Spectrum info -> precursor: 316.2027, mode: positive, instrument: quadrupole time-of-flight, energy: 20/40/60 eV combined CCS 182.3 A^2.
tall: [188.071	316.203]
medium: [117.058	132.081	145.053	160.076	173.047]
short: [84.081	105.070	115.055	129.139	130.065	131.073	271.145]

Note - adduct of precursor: [M+H]+. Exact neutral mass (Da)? 315.1947. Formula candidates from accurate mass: C13H28F3N3S (-0.6 ppm), C10H27ClFN7O (+1.5 ppm), C18H25N3O2 (+2.4 ppm), C17H30ClNO2 (-3.4 ppm), C15H29ClF3N (+4.3 ppm); 18 CHNOPSFCl formulas within 10 ppm. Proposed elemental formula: C18H25N3O2. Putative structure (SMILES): CN(C)C1CCN(C(=O)c2ccc3c(c2)C(C)(C)C(=O)N3)CC1.
